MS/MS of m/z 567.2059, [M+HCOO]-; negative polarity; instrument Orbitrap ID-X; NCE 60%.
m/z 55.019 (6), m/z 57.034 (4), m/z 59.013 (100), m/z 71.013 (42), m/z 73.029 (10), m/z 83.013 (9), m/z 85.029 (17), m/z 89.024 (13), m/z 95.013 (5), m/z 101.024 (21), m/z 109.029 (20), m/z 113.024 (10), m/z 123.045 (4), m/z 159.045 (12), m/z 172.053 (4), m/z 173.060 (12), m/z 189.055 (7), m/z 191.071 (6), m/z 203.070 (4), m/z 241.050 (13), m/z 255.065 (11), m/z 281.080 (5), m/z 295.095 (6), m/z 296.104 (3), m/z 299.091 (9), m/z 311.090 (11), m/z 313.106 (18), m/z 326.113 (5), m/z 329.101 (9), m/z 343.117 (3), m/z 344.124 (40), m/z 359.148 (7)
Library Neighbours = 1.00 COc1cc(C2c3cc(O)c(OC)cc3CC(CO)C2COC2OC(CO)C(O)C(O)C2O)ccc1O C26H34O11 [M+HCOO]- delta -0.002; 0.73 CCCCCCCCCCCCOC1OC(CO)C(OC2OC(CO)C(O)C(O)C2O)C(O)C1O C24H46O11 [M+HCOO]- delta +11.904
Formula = C26H34O11
Class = Lignans, neolignans and related compounds / Lignan glycosides
Smiles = COc1cc(C2c3cc(O)c(OC)cc3CC(COC3OC(CO)C(O)C(O)C3O)C2CO)ccc1O
